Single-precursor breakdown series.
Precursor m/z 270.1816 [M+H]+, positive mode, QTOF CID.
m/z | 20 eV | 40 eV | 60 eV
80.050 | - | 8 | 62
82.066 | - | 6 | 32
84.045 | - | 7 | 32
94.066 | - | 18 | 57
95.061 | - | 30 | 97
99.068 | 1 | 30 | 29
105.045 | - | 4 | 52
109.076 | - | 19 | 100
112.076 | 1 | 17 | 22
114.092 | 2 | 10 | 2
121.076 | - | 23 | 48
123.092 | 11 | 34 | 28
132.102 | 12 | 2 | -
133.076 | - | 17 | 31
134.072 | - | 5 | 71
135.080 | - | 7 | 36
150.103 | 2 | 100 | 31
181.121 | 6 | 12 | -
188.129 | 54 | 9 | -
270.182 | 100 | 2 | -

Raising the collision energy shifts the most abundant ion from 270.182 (C13H24N3O3+) to 109.076 (C6H9N2+).
1. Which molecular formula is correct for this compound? C13H23N3O3
2. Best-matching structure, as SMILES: COCC(O)CN1CCOC(C)(c2cnn(C)c2)C1
